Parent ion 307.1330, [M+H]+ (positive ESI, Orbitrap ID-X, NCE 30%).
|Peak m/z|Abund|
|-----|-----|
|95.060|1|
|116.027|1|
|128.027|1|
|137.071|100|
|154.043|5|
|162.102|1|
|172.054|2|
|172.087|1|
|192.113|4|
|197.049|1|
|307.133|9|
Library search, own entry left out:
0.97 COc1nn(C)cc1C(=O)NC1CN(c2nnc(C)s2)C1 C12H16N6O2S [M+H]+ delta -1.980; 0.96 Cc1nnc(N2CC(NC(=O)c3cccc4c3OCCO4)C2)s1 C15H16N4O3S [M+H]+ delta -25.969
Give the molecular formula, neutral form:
C13H18N6OS
Structure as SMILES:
Cc1nnc(N2CC(NC(=O)c3c(C)nn(C)c3C)C2)s1
What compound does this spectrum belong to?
1,3,5-trimethyl-N-[1-(5-methyl-1,3,4-thiadiazol-2-yl)azetidin-3-yl]-1H-pyrazole-4-carboxamide
